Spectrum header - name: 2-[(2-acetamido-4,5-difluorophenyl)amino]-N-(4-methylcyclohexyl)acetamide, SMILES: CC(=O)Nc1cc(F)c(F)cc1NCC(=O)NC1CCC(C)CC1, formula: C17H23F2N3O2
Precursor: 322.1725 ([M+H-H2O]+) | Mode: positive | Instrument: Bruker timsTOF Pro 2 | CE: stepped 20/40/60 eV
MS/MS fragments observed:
{"ms2": {"95.086": [0.08, "C7H11+"],"109.102": 0.05,"128.031": [0.07, "C6H4F2N+"],"169.058": [0.41, "C8H7F2N2+"],"181.058": [0.08, "C9H7F2N2+"],"226.079": [0.12, "C10H10F2N3O+"],"322.173": [1.00, "C17H22F2N3O+"]}}
